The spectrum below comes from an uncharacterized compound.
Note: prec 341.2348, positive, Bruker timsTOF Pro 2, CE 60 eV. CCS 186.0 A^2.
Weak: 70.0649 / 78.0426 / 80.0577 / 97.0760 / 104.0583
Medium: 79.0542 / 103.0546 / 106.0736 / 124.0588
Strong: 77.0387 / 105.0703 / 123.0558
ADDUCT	[M+H]+
FORMULA	C20H28N4O
SMILES	CCN(C(=O)c1cc(C)nn1C)C1CCN(C(C)c2ccccc2)C1
